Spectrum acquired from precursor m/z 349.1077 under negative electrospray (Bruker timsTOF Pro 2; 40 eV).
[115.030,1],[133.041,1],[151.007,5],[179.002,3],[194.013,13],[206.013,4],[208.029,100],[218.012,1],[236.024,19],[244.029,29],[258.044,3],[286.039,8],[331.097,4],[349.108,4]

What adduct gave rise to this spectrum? [M-H]-
What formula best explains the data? C16H19ClN4O3
What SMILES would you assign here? CN(C)C(=O)CC1CN(c2nc(O)c3ccc(Cl)cc3n2)CC1O
Compound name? rac-2-[(3R,4S)-1-(7-chloro-4-hydroxyquinazolin-2-yl)-4-hydroxypyrrolidin-3-yl]-N,N-dimethylacetamide
